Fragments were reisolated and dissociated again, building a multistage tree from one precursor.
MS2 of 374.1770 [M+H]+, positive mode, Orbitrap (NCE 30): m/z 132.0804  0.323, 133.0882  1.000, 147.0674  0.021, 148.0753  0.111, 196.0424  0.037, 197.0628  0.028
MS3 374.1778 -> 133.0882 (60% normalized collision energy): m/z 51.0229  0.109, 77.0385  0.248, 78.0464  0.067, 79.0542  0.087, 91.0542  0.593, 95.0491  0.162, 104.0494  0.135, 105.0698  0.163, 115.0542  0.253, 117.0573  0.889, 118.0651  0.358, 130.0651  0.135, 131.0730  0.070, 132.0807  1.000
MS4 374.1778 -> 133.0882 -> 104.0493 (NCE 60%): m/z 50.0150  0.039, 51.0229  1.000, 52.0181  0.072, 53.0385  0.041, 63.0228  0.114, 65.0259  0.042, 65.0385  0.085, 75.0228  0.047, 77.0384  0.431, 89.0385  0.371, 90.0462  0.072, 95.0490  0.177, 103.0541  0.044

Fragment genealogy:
C21H28NO3S+ -(C12H17O3S)-> C9H11N+ -(C2H5)-> C7H6N+
FORMULA: C21H27NO3S
SMILES: c1c(C)c(C(C)C)cc(S(=O)(=O)N2CCCc3ccccc32)c1OCC
